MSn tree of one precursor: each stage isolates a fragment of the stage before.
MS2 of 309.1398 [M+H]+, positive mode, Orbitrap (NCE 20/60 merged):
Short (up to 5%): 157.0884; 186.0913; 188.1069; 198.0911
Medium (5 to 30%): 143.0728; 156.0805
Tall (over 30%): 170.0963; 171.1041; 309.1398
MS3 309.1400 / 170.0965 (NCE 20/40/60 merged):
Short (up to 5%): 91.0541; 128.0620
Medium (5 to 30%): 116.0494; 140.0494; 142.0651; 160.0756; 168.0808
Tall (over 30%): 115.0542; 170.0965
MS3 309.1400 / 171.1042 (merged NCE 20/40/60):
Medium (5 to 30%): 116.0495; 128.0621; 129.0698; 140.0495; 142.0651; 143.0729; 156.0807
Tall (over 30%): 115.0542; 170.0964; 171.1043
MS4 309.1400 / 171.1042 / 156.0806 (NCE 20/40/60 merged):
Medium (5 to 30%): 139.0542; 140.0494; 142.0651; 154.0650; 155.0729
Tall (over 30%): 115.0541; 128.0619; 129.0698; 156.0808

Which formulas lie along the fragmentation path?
C19H18FN2O+, minus C7H6FNO gives C12H12N+
C19H18FN2O+, minus C7H5FNO gives C12H13N+, minus CH3 gives C11H10N+
formula: C19H17FN2O
smiles: CCc1nc2ccccc2c(C(=O)Nc2ccc(F)cc2)c1C
